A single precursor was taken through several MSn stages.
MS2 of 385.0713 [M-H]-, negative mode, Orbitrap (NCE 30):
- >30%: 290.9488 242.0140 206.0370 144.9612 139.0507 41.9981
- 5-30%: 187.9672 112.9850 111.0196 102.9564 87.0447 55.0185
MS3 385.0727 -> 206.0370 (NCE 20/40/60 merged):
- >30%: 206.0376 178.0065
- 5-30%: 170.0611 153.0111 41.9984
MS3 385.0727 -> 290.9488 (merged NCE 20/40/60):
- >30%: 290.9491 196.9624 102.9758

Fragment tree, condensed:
C17H19Cl2N2O4- -(C6H10ClNO3)-> C11H9ClNO-
formula	C17H20Cl2N2O4
smiles	C(C)(CNC(=O)C1CCCN1C(=O)c1cc(Cl)cc(Cl)c1)C(=O)OC
